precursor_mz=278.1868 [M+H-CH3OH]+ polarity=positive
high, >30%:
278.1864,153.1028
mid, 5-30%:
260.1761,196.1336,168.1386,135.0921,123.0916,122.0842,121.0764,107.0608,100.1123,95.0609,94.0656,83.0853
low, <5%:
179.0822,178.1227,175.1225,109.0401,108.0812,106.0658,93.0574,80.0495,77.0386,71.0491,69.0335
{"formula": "C16H27N3O3", "precursor_ion": "C15H24N3O2+", "fragments": "168.1386 C10H18NO+, 153.1028 C8H13N2O+, 135.0921 C8H11N2+, 123.0916 C7H11N2+, 122.0842 C7H10N2+, 121.0764 C7H9N2+, 100.1123 C6H14N+, 95.0609 C5H7N2+", "smiles": "n1(C)nccc1C1OCCC1C(=O)NCC(CC)(CC)OC", "name": "(2R,3R)-N-(2-ethyl-2-methoxybutyl)-2-(1-methyl-1H-pyrazol-5-yl)oxolane-3-carboxamide", "instrument": "Bruker timsTOF Pro 2", "collision_energy": "20/40/60 eV combined", "ccs": "167.0"}
